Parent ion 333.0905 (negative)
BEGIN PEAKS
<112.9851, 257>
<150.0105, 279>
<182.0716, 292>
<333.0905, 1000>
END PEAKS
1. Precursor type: [M-H]-
2. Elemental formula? C19H15ClN4
3. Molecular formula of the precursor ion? C19H14ClN4-
4. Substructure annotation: benzene ring, pyrazole, pyrimidine, aryl chloride
5. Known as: 6-(4-chlorophenyl)-2-(4-methylphenyl)pyrazolo[1,5-a]pyrimidin-7-amine
6. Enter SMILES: Cc1ccc(-c2cc3ncc(-c4ccc(Cl)cc4)c(N)n3n2)cc1
7. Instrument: Orbitrap ID-X
8. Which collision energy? NCE 20/60 merged
